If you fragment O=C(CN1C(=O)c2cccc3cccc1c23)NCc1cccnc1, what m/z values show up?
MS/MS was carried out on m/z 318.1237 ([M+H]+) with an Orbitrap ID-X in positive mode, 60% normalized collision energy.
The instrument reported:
# peak_mz	RA
65.0385	22
92.0493	101
154.0650	254
182.0601	999
